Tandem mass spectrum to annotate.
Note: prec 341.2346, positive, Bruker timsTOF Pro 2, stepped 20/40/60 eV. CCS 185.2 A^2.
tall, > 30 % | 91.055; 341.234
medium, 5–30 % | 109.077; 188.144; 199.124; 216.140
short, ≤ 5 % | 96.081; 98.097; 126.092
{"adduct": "[M+H]+", "formula": "C20H28N4O", "smiles": "Cc1cc(CNC(=O)C2(C)CCN(Cc3ccccc3)CC2)n(C)n1", "name": "1-benzyl-N-[(1,3-dimethyl-1H-pyrazol-5-yl)methyl]-4-methylpiperidine-4-carboxamide"}
